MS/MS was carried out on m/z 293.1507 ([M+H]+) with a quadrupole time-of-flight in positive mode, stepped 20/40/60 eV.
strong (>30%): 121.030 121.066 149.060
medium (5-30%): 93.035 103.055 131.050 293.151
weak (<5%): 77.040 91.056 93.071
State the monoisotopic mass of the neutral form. 292.1423. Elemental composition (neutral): C15H20N2O4. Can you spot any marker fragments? 77.040 = phenyl. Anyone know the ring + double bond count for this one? 7. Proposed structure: CCOc1ccccc1C(=O)N1CCOC(C(=O)NC)C1.
